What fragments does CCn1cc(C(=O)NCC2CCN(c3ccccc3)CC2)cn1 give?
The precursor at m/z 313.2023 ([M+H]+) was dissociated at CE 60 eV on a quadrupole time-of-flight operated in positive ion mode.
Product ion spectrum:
174.128	2	C12H16N+
145.090	5	C10H11N+
144.081	6	C10H10N+
123.056	29	C6H7N2O+
106.066	2	C7H8N+
104.050	4	C7H6N+
95.025	100	C4H3N2O+
